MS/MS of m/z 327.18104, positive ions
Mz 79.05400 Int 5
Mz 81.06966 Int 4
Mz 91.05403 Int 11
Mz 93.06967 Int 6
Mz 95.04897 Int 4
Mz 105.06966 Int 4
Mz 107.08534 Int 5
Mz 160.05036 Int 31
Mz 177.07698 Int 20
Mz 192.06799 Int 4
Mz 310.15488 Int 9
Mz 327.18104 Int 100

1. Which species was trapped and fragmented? [M+H]+
2. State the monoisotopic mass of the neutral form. 326.1743
3. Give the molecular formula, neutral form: C18H22N4O2
4. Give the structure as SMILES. NC(=O)c1cnc2[nH]ccc2c1NC1C2CC3CC1CC(O)(C3)C2
5. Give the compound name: Peficitinib
6. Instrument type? Orbitrap ID-X
7. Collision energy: NCE 20/60 merged
